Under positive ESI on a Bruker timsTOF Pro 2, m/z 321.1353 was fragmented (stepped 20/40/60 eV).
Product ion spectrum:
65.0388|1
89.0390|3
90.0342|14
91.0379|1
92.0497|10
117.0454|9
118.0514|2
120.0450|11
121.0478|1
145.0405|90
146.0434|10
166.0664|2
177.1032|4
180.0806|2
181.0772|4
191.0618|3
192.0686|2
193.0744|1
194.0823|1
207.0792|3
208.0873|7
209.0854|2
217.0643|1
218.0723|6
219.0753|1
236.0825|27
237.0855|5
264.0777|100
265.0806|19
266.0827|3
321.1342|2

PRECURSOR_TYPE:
[M+H]+
Q: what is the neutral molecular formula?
C18H16N4O2
Deduced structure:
O=C(NC1CC1)c1cccc(NC(=O)c2n[nH]c3ccccc23)c1
